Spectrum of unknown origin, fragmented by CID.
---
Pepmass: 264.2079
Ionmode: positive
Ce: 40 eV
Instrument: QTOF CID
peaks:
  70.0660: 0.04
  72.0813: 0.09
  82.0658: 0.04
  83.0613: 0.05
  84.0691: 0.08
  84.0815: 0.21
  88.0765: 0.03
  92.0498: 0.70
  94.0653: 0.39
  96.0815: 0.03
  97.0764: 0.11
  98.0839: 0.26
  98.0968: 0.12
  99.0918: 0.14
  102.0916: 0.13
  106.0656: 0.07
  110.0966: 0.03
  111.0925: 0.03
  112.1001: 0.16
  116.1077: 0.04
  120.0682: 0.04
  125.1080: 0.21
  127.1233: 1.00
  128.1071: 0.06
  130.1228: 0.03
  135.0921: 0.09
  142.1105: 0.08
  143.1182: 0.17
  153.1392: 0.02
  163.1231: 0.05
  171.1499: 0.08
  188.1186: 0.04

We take [M+H]+, so the intact neutral weighs 264.2079 - 1.0073 = 263.2006 Da.
Note: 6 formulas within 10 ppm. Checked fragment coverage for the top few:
C12H26FN3O2 -1.1 ppm, 56%
C13H30NO2P -3.0 ppm, 15%
C15H25N3O +3.3 ppm, 95%
C8H22FN9 +9.1 ppm, 56%
C12H29N3OS -9.5 ppm, 56%
m/z 116.1077 is explained by C15H25N3O as C6H14NO+; no subformula of C8H22FN9 matches it.
Since C15H25N3O explains more fragment intensity than any rival, it was chosen (+3.3 ppm, RDBE 5).
Product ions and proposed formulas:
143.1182 C7H15N2O+, loss of C8H11N
127.1233 C7H15N2+, loss of C8H11NO
125.1080 C7H13N2+, loss of C8H13NO
98.0839 C5H10N2+, loss of C10H16NO
94.0653 C6H8N+, loss of C9H18N2O
92.0498 C6H6N+, loss of C9H20N2O
84.0815 C5H10N+, loss of C10H16N2O
Candidate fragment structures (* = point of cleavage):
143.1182 *C1CN(*)CCN1CC(C)O
94.0653 *Cc1cccnc1
92.0498 *Cc1cccnc1
Conclusion: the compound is CCC1CN(Cc2cccnc2)CCN1CC(C)O, formula C15H25N3O.
